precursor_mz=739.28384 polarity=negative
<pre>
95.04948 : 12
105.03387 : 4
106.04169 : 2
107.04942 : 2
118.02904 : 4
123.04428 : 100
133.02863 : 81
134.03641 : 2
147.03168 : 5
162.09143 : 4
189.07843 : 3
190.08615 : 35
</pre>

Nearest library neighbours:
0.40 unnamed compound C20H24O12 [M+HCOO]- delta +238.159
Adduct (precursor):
[M-H]-
Based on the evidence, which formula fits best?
C37H48N4O8S2
Unsaturation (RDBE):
16
Q: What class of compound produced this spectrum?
Amino acids, peptides, and analogues
Substructures:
carboxylic acid, amide, phenol, aniline nitrogen, sulfonamide, thioether, benzene ring
Structure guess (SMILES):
c1ccccc1N1CC(CCCC)(CCCC)NS(=O)(=O)c2cc(OCC(=O)NC(C(=O)NC(CC)C(=O)O)c3ccc(O)cc3)c(SC)cc21
Any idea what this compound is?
Odevixibat
MS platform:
Orbitrap ID-X
CE:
60% (normalized)
